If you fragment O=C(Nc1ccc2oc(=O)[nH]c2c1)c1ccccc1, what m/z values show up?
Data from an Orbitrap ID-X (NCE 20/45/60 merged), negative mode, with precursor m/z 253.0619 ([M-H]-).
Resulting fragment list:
s (30-100%):
148.0274 [C7H4N2O2-]; 253.0618 [C14H9N2O3-]
m (5-30%):
41.9981 [CNO-]
w (0-5%):
175.0145 [C8H3N2O3-]
